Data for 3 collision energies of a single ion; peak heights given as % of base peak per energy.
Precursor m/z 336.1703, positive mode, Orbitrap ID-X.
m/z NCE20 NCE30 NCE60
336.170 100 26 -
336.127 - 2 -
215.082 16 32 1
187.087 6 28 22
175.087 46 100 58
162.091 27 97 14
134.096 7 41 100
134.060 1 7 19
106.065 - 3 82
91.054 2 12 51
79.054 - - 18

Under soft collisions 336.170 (C20H22N3O2+) leads; under hard collisions 134.096 (C9H12N+) leads.
1. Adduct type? [M+H]+
2. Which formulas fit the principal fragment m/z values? 215.082 C12H11N2O2+; 187.087 C11H11N2O+; 175.087 C10H11N2O+; 162.091 C10H12NO+; 134.096 C9H12N+; 134.060 C8H8NO+; 106.065 C7H8N+; 91.054 C7H7+
3. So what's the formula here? C20H21N3O2
4. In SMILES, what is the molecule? CCc1nc(OCC(=O)N(CC)c2ccccc2)c2ccccc2n1
